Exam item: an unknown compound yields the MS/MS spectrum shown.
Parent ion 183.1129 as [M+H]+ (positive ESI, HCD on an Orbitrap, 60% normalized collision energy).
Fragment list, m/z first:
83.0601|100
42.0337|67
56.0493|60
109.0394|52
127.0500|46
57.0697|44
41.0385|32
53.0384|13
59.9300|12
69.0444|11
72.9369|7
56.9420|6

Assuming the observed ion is [M+H]+, M is 183.1129 - 1.0073 = 182.1056 Da.
Only C9H14N2O2 is consistent with the accurate mass at 5 ppm (+0.5 ppm, RDBE 4).
Interpretation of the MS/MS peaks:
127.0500 C5H7N2O2+, loss of C4H8
109.0394 C5H5N2O+, loss of C4H10O
83.0601 C4H7N2+, loss of C5H8O2
69.0444 C3H5N2+, loss of C6H10O2
57.0697 C4H9+, loss of C5H6N2O2; butyl cation
41.0385 C3H5+, loss of C6H10N2O2
Substructure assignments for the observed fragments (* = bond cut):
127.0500 *n1ncc(C(=O)O)c1C
109.0394 *C(=O)c1cnn(*)c1C
83.0601 *c1cnn(*)c1C
57.0697 *C(C)CC
Solution: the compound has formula C9H14N2O2 and SMILES CCC(C)n1ncc(C(=O)O)c1C.
Mirror-image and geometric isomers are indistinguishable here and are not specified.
